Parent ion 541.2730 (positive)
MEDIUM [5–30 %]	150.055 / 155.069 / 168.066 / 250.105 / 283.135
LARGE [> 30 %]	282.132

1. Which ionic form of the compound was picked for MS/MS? [2M+Na]+
2. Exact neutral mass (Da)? 259.1420
3. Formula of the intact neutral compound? C12H21NO5
4. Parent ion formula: C24H42N2NaO10+
5. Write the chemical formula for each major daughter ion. 282.132 C12H21NNaO5+, 250.105 C11H17NNaO4+, 155.069 C6H12NaO3+
6. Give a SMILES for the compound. O=C(CC(C)(C)OC)N1CCOCC1CC(=O)O
7. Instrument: Bruker timsTOF Pro 2
8. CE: 60 eV
9. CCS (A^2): 218.4
